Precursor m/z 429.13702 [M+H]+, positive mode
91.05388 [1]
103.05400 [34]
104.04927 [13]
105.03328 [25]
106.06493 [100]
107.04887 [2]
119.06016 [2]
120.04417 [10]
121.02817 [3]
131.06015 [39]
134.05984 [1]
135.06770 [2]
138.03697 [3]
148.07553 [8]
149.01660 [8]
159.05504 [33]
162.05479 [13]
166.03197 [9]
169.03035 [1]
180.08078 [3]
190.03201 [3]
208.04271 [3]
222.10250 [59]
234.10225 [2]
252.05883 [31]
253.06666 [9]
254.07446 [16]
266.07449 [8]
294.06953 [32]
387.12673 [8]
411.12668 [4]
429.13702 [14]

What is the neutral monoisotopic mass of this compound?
428.1307
Suggest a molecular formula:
C24H20N4O2S
Deduce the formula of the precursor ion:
C24H21N4O2S+
SMILES:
CC(=O)Nc1ccc(C(=O)CSc2nnc(-c3ccccc3)n2-c2ccccc2)cc1
Name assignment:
N-(4-{[(4,5-diphenyl-4H-1,2,4-triazol-3-yl)sulfanyl]acetyl}phenyl)acetamide
MS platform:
Orbitrap ID-X
Energy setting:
NCE 45%
